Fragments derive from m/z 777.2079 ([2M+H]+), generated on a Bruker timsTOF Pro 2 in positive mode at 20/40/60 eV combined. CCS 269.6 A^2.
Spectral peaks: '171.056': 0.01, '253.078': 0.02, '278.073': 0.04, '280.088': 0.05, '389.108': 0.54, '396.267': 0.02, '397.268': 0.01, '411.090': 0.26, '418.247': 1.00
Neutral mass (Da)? 388.1005. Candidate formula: C18H17FN4O3S. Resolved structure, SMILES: CN(C)S(=O)(=O)c1ccc(F)c(NC(=O)c2cnn(-c3ccccc3)c2)c1. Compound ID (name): N-[5-(dimethylsulfamoyl)-2-fluorophenyl]-1-phenyl-1H-pyrazole-4-carboxamide.
